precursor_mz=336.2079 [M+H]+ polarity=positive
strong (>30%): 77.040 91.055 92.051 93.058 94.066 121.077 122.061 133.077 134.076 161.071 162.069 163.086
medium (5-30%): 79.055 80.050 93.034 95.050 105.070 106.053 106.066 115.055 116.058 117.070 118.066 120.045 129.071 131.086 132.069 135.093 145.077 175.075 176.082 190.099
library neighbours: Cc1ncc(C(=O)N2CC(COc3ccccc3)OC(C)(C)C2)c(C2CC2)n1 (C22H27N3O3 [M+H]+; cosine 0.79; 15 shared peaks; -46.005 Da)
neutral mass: 335.1998
formula: C21H25N3O
precursor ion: C21H26N3O+
fragments: 122.061 C7H8NO+, 121.077 C7H9N2+, 94.066 C6H8N+, 91.055 C7H7+, 77.040 C6H5+
smiles: Cc1ncc(C(=O)N2CCC(c3ccccc3)CC2C)c(C2CC2)n1
instrument: Bruker timsTOF Pro 2
collision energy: 60 eV
ccs: 190.8
